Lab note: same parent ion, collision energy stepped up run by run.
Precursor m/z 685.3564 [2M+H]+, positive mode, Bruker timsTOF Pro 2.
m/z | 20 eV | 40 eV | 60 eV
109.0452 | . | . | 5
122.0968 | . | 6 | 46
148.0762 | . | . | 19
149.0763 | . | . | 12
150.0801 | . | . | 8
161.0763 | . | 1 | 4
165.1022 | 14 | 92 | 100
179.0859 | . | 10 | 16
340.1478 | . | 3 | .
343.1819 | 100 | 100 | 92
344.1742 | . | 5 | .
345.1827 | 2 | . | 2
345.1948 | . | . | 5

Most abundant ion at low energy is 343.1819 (C20H24FN2O2+); at high energy it is 165.1022 (C9H13N2O+).
Major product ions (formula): 343.1819 C20H24FN2O2+, 165.1022 C9H13N2O+, 149.0763 C10H10F+, 148.0762 C9H10NO+, 122.0968 C8H12N+
What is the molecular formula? C20H23FN2O2
Write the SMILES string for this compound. CN(C)c1cccc(C(=O)NC2(c3cccc(F)c3)CCOCC2)c1
